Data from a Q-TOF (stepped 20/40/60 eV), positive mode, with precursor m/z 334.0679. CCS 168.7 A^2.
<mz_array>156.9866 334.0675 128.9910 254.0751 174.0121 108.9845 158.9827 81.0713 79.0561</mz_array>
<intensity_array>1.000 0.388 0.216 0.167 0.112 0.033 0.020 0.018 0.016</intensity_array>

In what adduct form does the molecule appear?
[M+H]+
Formula:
C14H17ClFNO3S
Proposed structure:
CS(=O)(=O)C1CCCC(NC(=O)c2ccc(F)cc2Cl)C1
Exam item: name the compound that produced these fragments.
2-chloro-4-fluoro-N-(3-methanesulfonylcyclohexyl)benzamide
